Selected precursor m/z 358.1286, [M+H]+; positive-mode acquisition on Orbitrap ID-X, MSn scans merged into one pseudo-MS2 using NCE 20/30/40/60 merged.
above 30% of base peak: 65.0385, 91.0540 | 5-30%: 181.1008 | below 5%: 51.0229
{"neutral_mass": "357.1212", "candidate_formulas": "C19H19NO6 (+0.2 ppm), C14H26Cl2FN3S (+1.3 ppm), C12H25ClN3O5P (-2.0 ppm), C13H20FN7S2 (+2.1 ppm), C14H20ClN5O4 (+2.6 ppm); 37 CHNOPSFCl formulas within 5 ppm", "formula": "C19H19NO6", "fragments": "91.0540 C7H7+", "rdbe": "11", "class": "Amino acids, peptides, and analogues", "smiles": "C(=O)(NC(CC(=O)OCc1ccccc1)C(=O)O)OCc1ccccc1", "name": "Z-Asp(OBzl)-OH"}
